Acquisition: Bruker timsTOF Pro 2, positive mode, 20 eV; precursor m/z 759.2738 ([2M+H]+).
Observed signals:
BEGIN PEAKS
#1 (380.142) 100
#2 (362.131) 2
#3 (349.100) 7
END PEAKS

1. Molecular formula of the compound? C21H18FN3O3
